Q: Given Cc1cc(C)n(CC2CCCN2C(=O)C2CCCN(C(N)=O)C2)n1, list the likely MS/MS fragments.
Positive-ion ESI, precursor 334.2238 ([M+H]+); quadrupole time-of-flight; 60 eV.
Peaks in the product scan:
**LARGE** 84.0812	152.1083
**MEDIUM** 67.0535	82.0676	97.0767	109.0768	110.0626	112.0762	135.0924	164.1094	206.1286	221.1320
CCS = 177.6
